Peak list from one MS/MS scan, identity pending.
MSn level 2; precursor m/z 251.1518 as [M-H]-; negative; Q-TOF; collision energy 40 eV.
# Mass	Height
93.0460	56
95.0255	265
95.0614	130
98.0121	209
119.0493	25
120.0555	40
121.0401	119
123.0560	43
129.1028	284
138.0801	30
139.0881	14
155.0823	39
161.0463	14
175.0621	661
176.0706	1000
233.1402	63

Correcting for [M-H]-, the parent compound comes out at 251.1518 + 1.0073 = 252.1591 Da.
10 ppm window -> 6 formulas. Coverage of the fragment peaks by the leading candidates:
C12H20N4O2 +1.8 ppm, 76%
C9H21FN4O3 -2.7 ppm, 55%
C10H25N2O3P -4.8 ppm, 12%
C7H21ClN8 +5.2 ppm, 69%
C11H25ClN2O2 -5.5 ppm, 10%
Checked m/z 98.0121 again - fits C3H2N2O2- under C12H20N4O2, nothing fits under C7H21ClN8.
Fragments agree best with C12H20N4O2, which has 5 rings plus double bonds and a +1.8 ppm error.
Main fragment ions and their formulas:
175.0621 C8H7N4O-, loss of C4H12O
129.1028 C6H13N2O-, loss of C6H6N2O
98.0121 C3H2N2O2-, loss of C9H17N2
95.0614 C5H7N2-, loss of C7H12N2O2
95.0255 C4H3N2O-, loss of C8H16N2O
Conclusion: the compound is Cc1cc(CC(=O)NC(C(N)=O)C(C)(C)C)n[nH]1, formula C12H20N4O2.
